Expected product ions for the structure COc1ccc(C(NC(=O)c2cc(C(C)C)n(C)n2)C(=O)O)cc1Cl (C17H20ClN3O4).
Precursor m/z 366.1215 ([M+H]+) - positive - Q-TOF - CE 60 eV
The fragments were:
+++ [above 30% of base peak]: 151.087 [C8H11N2O+],108.058,149.024 [C8H5O3+]. ++ [5-30%]: 143.027 [C7H8ClO+],164.047,136.064,128.003,171.022 [C8H8ClO2+].
Ion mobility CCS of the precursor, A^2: 192.5
